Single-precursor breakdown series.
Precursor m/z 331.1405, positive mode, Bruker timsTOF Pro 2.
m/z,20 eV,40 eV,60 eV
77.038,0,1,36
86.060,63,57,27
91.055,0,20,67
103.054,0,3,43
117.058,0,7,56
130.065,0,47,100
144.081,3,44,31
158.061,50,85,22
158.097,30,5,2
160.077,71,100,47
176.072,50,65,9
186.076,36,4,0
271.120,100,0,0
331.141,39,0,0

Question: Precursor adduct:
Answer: [M+H]+
Question: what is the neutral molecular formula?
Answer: C16H18N4O4
Question: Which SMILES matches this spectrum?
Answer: Cc1cccc(-n2cc(C(=O)N3CCOCC3CC(=O)O)nn2)c1
Question: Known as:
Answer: 2-{4-[1-(3-methylphenyl)-1H-1,2,3-triazole-4-carbonyl]morpholin-3-yl}acetic acid
